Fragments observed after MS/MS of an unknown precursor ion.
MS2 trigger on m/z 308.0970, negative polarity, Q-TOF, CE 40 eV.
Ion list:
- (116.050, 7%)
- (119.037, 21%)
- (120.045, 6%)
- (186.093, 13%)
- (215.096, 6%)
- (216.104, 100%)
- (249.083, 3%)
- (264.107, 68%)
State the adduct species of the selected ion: [M-H]-. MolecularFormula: C15H19NO4S. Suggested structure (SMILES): CSC1(CNC(=O)c2ccc(C(=O)O)cc2)CCOCC1.
